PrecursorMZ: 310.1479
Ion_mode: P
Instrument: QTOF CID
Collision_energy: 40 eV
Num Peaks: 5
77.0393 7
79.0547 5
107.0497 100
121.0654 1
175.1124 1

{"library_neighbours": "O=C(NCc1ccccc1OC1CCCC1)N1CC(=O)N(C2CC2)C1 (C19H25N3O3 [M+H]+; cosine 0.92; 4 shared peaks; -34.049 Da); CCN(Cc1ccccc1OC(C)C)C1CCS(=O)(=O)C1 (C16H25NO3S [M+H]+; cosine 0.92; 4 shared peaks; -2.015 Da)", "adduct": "[M+H]+", "candidate_formulas": "C16H21ClFN3 (-0.6 ppm), C6H19ClF3N9 (+0.7 ppm), C13H24FNO4S (-1.2 ppm), C16H23NO3S (+2.5 ppm), C13H27NO3S2 (-8.4 ppm); 25 CHNOPSFCl formulas within 10 ppm", "formula": "C16H23NO3S", "fragments": "107.0497 C7H7O+; 79.0547 C6H7+; 77.0393 C6H5+", "smiles": "O=S1(=O)CCN(Cc2ccccc2OC2CCCC2)CC1", "name": "4-{[2-(cyclopentyloxy)phenyl]methyl}-1lambda6-thiomorpholine-1,1-dione"}
